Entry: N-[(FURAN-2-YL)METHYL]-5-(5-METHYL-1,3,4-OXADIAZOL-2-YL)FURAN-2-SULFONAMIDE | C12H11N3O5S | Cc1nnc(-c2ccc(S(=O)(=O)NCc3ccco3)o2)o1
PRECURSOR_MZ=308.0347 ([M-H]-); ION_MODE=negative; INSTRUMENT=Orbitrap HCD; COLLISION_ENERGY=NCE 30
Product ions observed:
	41.9983 / 11
	64.9701 / 100 HO2S-
	83.0250 / 17 C3H3N2O-
	149.0358 / 8 C7H5N2O2-
	157.9919 / 13 C5H4NO3S-
	163.0390 / 43
	224.0027 / 30 C9H6NO4S-
	308.0356 / 25 C12H10N3O5S-
